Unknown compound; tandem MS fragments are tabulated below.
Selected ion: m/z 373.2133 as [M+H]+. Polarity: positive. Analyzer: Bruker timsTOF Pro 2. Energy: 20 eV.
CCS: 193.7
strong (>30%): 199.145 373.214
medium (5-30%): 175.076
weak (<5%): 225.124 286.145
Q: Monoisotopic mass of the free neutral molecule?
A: 372.2049
Q: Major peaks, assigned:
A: 286.145 C17H20NO3+, 199.145 C10H19N2O2+, 175.076 C11H11O2+
Q: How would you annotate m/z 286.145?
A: C17H20NO3+
Q: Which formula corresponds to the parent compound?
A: C21H28N2O4
Q: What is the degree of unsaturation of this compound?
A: 9
Q: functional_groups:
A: amide, phenol, benzene ring, piperidine, morpholine
Q: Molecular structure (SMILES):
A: C1C(C(=O)N2CCOCC2)CCCN1C(=O)c1cc2c(cc1O)CCCC2
